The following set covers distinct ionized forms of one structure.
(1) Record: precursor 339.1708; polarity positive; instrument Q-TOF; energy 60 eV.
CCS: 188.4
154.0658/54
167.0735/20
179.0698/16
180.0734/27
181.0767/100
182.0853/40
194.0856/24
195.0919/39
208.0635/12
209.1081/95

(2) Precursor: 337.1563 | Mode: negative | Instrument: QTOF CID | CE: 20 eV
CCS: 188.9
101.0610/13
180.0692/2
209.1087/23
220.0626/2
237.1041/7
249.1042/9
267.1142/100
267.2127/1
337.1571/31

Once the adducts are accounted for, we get 338.1635 from 339.1708 as [M+H]+, 338.1636 from 337.1563 as [M-H]-.
Q: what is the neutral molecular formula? C20H22N2O3
Major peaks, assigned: from the [M-H]- precursor, 267.1142 C16H15N2O2-, 249.1042 C16H13N2O-, 237.1041 C15H13N2O-, 209.1087 C14H13N2-, 101.0610 C5H9O2-
Structure, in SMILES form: CCn1c2ccccc2c2cc(NC(=O)C(O)C3(O)CCC3)ccc21
What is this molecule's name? N-(9-ethyl-9H-carbazol-3-yl)-2-hydroxy-2-(1-hydroxycyclobutyl)acetamide
